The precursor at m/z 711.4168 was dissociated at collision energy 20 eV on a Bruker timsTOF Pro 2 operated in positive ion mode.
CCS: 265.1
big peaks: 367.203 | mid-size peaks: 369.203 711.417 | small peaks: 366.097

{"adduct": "[2M+Na]+", "formula": "C17H32N2O3S"}
